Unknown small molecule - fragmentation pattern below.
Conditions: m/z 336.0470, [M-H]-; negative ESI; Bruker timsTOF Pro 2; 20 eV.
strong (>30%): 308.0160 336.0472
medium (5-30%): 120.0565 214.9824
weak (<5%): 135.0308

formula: C13H16BrN5O
smiles: CCn1cc(Br)cc1C(=O)NC1(c2nnc[nH]2)CCC1
